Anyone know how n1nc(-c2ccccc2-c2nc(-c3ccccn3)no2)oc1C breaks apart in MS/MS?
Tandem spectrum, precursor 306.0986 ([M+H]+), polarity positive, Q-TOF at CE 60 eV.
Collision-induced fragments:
90.034; 1.000 / 105.034; 0.322 / 102.034; 0.237 / 77.039; 0.158 "C6H5+"
130.029; 0.157 "C8H4NO+" / 78.034; 0.091 "C5H4N+" / 146.024; 0.046 / 130.041; 0.026 "C7H4N3+"
133.029; 0.025 / 89.039; 0.025 / 63.023; 0.025 "C5H3+" / 160.039; 0.023
75.023; 0.022 "C6H3+" / 64.018; 0.021
